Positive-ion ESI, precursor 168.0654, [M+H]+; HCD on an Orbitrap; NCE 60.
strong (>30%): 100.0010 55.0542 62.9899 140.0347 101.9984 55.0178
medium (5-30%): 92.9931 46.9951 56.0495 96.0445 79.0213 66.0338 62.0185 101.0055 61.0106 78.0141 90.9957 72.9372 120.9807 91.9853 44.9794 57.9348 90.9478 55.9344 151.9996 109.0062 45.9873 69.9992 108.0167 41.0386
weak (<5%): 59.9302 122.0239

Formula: C8H9NO3
Rdbe: 5
